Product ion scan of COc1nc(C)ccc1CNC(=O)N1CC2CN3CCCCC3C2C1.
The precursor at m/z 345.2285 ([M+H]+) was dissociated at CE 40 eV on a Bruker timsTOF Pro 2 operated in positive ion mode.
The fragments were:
mass/charge	I
136.076	1.000
106.065	0.525
167.155	0.329
193.134	0.287
98.096	0.126
108.081	0.098
165.139	0.072
345.229	0.061
